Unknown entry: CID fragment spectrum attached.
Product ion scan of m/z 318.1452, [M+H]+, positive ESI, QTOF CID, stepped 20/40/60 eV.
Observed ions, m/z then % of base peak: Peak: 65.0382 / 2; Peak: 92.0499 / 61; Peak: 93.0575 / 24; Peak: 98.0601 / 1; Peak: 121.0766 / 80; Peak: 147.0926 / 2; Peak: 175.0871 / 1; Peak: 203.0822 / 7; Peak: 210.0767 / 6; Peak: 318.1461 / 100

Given [M+H]+, one obtains M = 318.1452 - 1.0073 = 317.1379 Da.
41 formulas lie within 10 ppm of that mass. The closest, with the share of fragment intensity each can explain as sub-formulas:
C9H19N9O2S -1.0 ppm, 100%
C16H19N3O4 +1.2 ppm, 100%
C14H24NO5P -4.1 ppm, 100%
C10H20N7O3P +4.4 ppm, 100%
C9H16FN9O3 +6.0 ppm, 100%
Parsimony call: C16H19N3O4 (+1.2 ppm, RDBE 9) beats C9H19N9O2S, which covers the fragments equally but needs more heteroatom kinds.
The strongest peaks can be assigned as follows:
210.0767 C10H12NO4+, loss of C6H8N2
203.0822 C11H11N2O2+, loss of C5H9NO2
121.0766 C7H9N2+, loss of C9H11NO4
93.0575 C6H7N+, loss of C10H13N2O4
92.0499 C6H6N+, loss of C10H14N2O4
Fragments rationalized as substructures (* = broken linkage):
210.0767 *CC(CC(*)=O)C(=O)N1CCC(C(=O)O)C1
203.0822 *C(=O)C1CC(=O)N(Cc2ccccn2)C1
121.0766 *CN(*)Cc1ccccn1
93.0575 *Cc1ccccn1
It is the C16H19N3O4 compound drawn as O=C(O)C1CCN(C(=O)C2CC(=O)N(Cc3ccccn3)C2)C1.
